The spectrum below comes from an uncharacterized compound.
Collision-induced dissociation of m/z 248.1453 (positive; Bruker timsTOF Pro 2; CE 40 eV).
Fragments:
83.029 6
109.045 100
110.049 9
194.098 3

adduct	[M+H-NH3]+
formula	C15H21FN2O
groups	amide, primary amine, benzene ring, aryl fluoride
smiles	NCCCC(=O)N(Cc1ccccc1F)C1CCC1
name	4-amino-N-cyclobutyl-N-[(2-fluorophenyl)methyl]butanamide
